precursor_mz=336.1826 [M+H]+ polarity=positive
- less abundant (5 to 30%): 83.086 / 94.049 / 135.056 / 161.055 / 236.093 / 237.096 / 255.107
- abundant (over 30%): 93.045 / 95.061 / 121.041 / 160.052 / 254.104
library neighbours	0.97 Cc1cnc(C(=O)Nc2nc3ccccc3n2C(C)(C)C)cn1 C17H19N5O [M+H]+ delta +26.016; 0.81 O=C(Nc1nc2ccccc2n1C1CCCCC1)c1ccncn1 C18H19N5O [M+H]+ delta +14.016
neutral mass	335.1746
candidate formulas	C19H21N5O (+2.1 ppm), C17H31Cl2NO (-8.8 ppm), C12H26N5O4P (+9.2 ppm); 26 CHNOPSFCl formulas within 10 ppm
formula	C19H21N5O
name	N-(1-cyclohexyl-1H-1,3-benzodiazol-2-yl)-5-methylpyrazine-2-carboxamide
smiles	Cc1cnc(C(=O)Nc2nc3ccccc3n2C2CCCCC2)cn1
instrument	Bruker timsTOF Pro 2
collision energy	40 eV
ccs	181.4
